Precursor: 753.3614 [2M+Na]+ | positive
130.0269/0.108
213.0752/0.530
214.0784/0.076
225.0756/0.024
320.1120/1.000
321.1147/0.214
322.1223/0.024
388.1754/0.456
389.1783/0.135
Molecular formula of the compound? C20H23N5O2. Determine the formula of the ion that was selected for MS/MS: C40H46N10NaO4+. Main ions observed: 388.1754 C20H23N5NaO2+, 320.1120 C15H15N5NaO2+, 213.0752 C9H10N4NaO+, 130.0269 C6H5NNaO+. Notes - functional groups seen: amide; pyridine; pyrazole; pyrimidine. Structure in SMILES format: Cc1cc(C)n2ncc(C(=O)NCc3cccnc3OC3CCCC3)c2n1. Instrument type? Bruker timsTOF Pro 2. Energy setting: 60 eV. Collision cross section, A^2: 280.5.
